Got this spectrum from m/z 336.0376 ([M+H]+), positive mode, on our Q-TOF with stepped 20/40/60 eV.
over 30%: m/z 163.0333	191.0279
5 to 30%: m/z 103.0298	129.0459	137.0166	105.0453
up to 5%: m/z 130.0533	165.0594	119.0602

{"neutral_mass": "335.0295", "candidate_formulas": "C12H6FN5O6 (+0.3 ppm), C10H6ClF4N7 (-1.8 ppm), C15H11ClFN3OS (+2.3 ppm); 95 CHNOPSFCl formulas within 10 ppm", "formula": "C15H11ClFN3OS", "fragments": "191.0279 C9H7N2OS+, 137.0166 C6H5N2S+", "smiles": "CC(Sc1cc(C#N)ccn1)C(=O)Nc1cc(Cl)ccc1F"}
